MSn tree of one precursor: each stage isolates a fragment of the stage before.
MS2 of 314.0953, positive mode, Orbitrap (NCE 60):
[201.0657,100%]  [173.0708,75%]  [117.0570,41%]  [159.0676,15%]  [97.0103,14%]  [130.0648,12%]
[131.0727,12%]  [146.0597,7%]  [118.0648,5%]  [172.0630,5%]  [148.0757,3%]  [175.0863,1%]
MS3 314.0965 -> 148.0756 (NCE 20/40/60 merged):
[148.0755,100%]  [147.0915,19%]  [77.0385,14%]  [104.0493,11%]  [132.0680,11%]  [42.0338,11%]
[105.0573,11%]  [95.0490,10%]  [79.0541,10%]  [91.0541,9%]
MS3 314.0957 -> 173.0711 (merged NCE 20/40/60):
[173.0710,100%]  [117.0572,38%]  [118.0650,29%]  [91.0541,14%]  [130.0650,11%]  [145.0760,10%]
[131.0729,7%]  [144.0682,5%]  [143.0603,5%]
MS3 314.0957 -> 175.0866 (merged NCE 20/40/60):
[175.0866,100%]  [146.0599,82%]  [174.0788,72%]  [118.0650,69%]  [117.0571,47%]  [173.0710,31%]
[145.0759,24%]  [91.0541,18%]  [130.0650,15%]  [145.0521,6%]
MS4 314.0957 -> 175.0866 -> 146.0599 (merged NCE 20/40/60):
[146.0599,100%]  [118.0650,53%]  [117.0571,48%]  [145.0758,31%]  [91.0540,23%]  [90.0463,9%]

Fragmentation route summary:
C16H16N3O2S+ -(C6H7NOS)-> C10H9N2O+
C16H16N3O2S+ -(C6H5NOS)-> C10H11N2O+ -(CH3N)-> C9H8NO+
- What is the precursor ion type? [M+H]+
- Deduce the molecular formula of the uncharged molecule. C16H15N3O2S
- Translate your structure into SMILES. O=C(NCc1ccnc(-c2ccco2)c1)NCc1cccs1
